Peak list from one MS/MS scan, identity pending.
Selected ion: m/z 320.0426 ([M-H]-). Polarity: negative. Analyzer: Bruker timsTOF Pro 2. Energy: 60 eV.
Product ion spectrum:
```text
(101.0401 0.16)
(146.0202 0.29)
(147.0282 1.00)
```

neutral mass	321.0493
precursor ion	C15H14NO3S2-
fragments	147.0282 C9H7S-, 146.0202 C9H6S-
formula	C15H15NO3S2
rdbe	9
groups	carboxylic acid; amide; thioether; benzene ring; thiophene
name	3-(3-methyl-1-benzothiophene-2-amido)thiolane-3-carboxylic acid
smiles	Cc1c(C(=O)NC2(C(=O)O)CCSC2)sc2ccccc12
